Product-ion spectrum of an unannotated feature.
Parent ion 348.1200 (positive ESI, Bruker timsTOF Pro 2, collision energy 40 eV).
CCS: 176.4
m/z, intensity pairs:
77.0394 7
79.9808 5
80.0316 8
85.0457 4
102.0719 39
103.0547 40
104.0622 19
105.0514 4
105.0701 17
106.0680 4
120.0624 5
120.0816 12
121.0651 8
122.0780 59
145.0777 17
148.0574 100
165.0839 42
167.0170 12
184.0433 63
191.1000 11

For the [M+H]+ case the neutral comes to 348.1200 - 1.0073 = 347.1127 Da.
Accurate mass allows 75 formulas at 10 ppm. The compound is C14H19F2N3O3S (+3.5 ppm, 6 rings plus double bonds).
Consistent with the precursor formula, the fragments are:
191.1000 C8H13F2N2O+, loss of C6H7NO2S
165.0839 C6H11F2N2O+, loss of C8H9NO2S
148.0574 C6H8F2NO+, loss of C8H12N2O2S
145.0777 C6H10FN2O+, loss of C8H10FNO2S
122.0780 C5H10F2N+, loss of C9H10N2O3S
105.0701 C8H9+, loss of C6H11F2N3O3S
103.0547 C8H7+, loss of C6H13F2N3O3S
102.0719 C5H9FN+, loss of C9H11FN2O3S
80.0316 C2H4F2N+, loss of C12H16N2O3S
For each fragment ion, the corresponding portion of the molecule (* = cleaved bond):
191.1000 *C(C)NC(=O)N1CCCC1C(F)F
165.0839 *NC(=O)N1CCCC1C(F)F
148.0574 *C(=O)N1CCCC1C(F)F
122.0780 *N1CCCC1C(F)F
Identified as CC(NC(=O)N1CCCC1C(F)F)c1cccc(S(N)(=O)=O)c1 (molecular formula C14H19F2N3O3S).
